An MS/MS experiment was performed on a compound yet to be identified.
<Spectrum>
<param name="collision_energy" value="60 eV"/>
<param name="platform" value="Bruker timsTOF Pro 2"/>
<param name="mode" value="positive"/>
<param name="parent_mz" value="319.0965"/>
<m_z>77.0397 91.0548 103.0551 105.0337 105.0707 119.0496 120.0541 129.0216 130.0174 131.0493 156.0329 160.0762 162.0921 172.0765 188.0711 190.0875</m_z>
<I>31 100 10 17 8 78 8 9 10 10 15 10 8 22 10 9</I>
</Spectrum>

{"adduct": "[M+H]+", "formula": "C15H15ClN4O2", "smiles": "O=C1COc2ccccc2CN1CCNc1ncc(Cl)cn1", "name": "4-{2-[(5-chloropyrimidin-2-yl)amino]ethyl}-2,3,4,5-tetrahydro-1,4-benzoxazepin-3-one"}
